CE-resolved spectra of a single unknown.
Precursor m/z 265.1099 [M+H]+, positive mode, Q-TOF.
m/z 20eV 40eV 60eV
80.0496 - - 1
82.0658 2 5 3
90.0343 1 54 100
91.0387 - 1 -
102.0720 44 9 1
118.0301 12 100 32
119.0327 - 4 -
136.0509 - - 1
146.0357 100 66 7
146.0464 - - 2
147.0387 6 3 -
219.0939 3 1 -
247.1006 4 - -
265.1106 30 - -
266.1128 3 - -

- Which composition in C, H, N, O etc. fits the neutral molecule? C12H13FN4O2
- Identity: [(2S,4S)-1-(1H-1,2,3-benzotriazole-5-carbonyl)-4-fluoropyrrolidin-2-yl]methanol
- What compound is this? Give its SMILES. O=C(c1ccc2[nH]nnc2c1)N1CC(F)CC1CO
